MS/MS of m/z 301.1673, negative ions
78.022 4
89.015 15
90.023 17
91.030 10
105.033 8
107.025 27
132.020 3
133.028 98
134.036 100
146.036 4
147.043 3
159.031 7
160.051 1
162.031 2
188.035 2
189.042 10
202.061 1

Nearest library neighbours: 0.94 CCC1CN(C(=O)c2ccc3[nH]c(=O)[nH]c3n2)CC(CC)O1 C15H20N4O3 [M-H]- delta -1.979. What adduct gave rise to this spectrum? [M-H]-. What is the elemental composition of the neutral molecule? C16H22N4O2. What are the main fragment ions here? 189.042 C8H5N4O2-; 134.036 C6H4N3O-; 105.033 C7H5O-. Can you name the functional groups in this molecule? amide, pyridine, imidazole. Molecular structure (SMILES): CC(C)C1CN(C(=O)c2ccc3[nH]c(=O)[nH]c3n2)C1C(C)C. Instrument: Bruker timsTOF Pro 2. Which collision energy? 60 eV. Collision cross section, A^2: 180.7.
